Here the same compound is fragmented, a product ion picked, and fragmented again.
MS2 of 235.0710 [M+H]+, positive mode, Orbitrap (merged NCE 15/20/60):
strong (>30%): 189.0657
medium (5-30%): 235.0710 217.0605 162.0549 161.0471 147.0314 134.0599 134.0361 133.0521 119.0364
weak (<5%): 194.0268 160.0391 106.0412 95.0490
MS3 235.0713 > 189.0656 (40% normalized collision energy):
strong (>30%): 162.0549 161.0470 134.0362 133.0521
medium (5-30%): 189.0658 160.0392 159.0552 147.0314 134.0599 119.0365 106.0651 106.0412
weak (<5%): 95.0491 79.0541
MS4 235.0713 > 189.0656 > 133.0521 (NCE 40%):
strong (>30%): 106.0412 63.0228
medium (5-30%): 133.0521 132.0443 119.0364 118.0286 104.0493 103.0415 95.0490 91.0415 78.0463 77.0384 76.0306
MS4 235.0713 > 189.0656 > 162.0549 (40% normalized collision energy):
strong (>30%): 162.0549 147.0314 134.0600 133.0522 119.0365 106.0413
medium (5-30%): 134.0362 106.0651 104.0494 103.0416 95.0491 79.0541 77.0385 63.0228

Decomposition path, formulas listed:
C11H11N2O4+ -(CH2O2)-> C10H9N2O2+ -(CHN)-> C9H8NO2+
So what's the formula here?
C11H10N2O4
Give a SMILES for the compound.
COc1ccc2cnn(CC(=O)O)c(=O)c2c1
